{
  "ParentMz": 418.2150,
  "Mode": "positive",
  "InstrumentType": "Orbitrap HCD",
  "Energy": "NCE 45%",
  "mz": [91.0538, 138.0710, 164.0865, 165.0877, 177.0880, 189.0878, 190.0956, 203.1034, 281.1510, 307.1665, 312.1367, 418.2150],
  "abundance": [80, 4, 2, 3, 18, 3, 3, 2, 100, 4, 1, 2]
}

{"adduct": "[M+H]+", "formula": "C23H24FN7", "smiles": "N1(c2nc(NCc3ccccc3)c3cnn(C)c3n2)CCN(c2ccc(F)cc2)CC1"}
